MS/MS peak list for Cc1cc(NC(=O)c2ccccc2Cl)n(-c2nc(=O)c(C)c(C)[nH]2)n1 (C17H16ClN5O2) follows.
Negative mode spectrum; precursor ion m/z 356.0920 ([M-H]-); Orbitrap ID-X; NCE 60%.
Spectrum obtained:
[41.9980,23%] (CNO-),[122.0353,100%],[139.0505,48%],[173.0710,7%],[177.0773,21%],[198.0664,11%] (C11H8N3O-),[234.0431,6%] (C11H9ClN3O-),[244.0829,34%] (C11H10N5O2-)
